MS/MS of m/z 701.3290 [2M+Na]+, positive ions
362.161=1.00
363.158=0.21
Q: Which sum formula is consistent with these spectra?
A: C18H21N5O2
Q: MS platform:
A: Bruker timsTOF Pro 2
Q: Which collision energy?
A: 20/40/60 eV combined
Q: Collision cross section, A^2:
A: 288.3
